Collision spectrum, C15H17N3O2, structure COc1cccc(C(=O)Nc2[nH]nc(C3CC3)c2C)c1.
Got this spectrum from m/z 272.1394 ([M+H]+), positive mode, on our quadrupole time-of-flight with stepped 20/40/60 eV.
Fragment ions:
(77.0386, 46) C6H5+, (92.0259, 27) C4H2N3+, (107.0494, 37) C7H7O+, (135.0446, 42) C8H7O2+, (210.1012, 5) C13H12N3+, (211.1068, 5), (254.1296, 81) C15H16N3O+, (272.1398, 100) C15H18N3O2+
